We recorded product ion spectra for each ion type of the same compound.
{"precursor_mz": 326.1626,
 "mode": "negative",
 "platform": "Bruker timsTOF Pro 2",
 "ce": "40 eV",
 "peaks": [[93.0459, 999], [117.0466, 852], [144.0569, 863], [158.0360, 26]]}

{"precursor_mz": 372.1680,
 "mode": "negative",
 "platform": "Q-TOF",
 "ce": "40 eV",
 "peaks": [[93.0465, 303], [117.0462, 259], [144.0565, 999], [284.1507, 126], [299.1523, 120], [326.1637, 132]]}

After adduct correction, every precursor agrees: 327.1699 from 326.1626 as [M-H]-, 327.1698 from 372.1680 as [M+HCOO]-.
{"formula": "C17H21N5O2", "fragments": "from the [M+HCOO]- precursor, 326.1637 C17H20N5O2-; 299.1523 C16H19N4O2-; 284.1507 C15H18N5O-; 144.0565 C8H6N3-; 93.0465 C5H5N2-", "smiles": "CC(=O)N1CCC(NC(=O)c2cnn(-c3ccncc3)c2)CC1C"}
